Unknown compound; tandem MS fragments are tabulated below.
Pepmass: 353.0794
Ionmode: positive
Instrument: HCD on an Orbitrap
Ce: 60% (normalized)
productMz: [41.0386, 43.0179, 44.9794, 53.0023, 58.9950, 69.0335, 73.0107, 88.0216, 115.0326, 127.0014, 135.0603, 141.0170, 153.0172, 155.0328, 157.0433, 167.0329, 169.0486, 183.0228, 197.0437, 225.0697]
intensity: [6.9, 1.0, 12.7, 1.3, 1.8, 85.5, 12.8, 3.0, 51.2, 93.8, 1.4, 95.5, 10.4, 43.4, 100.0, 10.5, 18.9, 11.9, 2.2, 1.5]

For [M+H]+ the neutral molecule weighs 353.0794 - 1.0073 = 352.0721.
Accurate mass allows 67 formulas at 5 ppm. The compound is C16H17FN2O2S2 (+1.6 ppm, 9 rings plus double bonds).
Which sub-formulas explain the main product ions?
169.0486 C9H10FS+, loss of C7H8N2O2S
157.0433 C6H9N2OS+, loss of C10H9FOS
155.0328 C8H8FS+, loss of C8H10N2O2S
141.0170 C7H6FS+, loss of C9H12N2O2S
127.0014 C6H4FS+, loss of C10H14N2O2S
115.0326 C4H7N2S+, loss of C12H11FO2S
73.0107 C3H5S+, loss of C13H13FN2O2S
69.0335 C4H5O+, loss of C12H13FN2OS2
44.9794 CHS+, loss of C15H17FN2O2S
The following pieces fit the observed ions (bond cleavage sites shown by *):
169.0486 *CCCSc1ccc(F)cc1
157.0433 *Nc1nc(C)c(C(C)=O)s1
155.0328 *CCSc1ccc(F)cc1
141.0170 *CSc1ccc(F)cc1
Note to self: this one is CC(=O)c1sc(NC(=O)CCCSc2ccc(F)cc2)nc1C, C16H17FN2O2S2.
